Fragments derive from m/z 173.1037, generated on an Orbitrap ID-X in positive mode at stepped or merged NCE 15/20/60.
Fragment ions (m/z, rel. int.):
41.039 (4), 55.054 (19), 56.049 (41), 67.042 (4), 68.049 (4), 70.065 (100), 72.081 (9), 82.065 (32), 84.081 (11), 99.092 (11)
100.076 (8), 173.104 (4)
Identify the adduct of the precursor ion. [M+H]+. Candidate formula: C6H12N4O2. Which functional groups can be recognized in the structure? carboxylic acid, primary amine. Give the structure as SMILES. [N-]=[N+]=NCCCCC(N)C(=O)O. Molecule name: azidonorleucine.
